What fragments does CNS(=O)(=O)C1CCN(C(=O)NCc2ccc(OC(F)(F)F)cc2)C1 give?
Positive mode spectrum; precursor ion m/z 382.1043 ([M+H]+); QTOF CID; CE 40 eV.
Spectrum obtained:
Minor	68.0488 [C4H6N+]	109.0446	127.0866 [C6H11N2O+]	167.0660
Moderate	84.0807	134.0273 [C4H8NO2S+]	165.0696
Major	70.0648 [C4H8N+]	175.0371 [C8H6F3O+]
